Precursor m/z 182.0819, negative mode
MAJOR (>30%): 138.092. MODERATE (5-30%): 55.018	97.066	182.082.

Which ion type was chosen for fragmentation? [M-H]-
Candidate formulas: C7H15F2NS (-0.8 ppm), C9H13NO3 (-2.0 ppm), C4H14ClN5O (+2.7 ppm)
What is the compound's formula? C9H13NO3
Fragmentation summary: 138.092 C8H12NO-
Count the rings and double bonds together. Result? 4
Connectivity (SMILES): Cc1nc(CC(C)C)oc1C(=O)O
Instrument: Orbitrap ID-X
Energy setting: NCE 20
